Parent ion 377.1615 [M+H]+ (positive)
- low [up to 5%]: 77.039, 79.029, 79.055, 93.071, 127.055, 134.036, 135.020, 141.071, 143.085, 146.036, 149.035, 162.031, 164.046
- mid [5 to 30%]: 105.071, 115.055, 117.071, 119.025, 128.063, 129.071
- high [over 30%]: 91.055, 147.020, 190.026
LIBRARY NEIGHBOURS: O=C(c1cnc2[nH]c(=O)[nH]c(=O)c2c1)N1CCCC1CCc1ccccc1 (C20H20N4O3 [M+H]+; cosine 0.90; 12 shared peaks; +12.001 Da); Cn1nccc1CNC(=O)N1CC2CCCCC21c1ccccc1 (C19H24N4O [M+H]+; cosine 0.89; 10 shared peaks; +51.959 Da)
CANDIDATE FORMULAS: C21H20N4O3 (+1.8 ppm), C10H22F2N6O7 (+6.4 ppm), C17H16N10O (+9.0 ppm), C21H25FO3S (+9.0 ppm), C11H30ClN6O2PS (-9.3 ppm); 103 CHNOPSFCl formulas within 10 ppm
FORMULA: C21H20N4O3
FRAGMENTS: 190.026 C8H4N3O3+; 147.020 C7H3N2O2+; 129.071 C10H9+; 128.063 C10H8+; 117.071 C9H9+; 115.055 C9H7+; 105.071 C8H9+; 91.055 C7H7+
SMILES: [nH]1c(=O)[nH]c(=O)c2cc(C(=O)N3C4CCC3CC(c3ccccc3)C4)cnc12
INSTRUMENT: Bruker timsTOF Pro 2
COLLISION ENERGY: 60 eV
CCS: 195.3
